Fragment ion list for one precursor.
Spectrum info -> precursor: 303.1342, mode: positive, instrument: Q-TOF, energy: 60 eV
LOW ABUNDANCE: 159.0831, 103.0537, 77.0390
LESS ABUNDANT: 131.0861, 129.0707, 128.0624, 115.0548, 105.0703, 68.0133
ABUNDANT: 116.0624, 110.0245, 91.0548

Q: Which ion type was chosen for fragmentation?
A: [M+H]+
Q: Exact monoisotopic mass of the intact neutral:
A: 302.1267
Q: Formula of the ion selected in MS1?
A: C16H19N2O4+
Q: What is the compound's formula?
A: C16H18N2O4
Q: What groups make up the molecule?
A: carboxylic acid; amide; benzene ring
Q: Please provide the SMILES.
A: Cc1ccccc1CC(CNC(=O)c1ncoc1C)C(=O)O
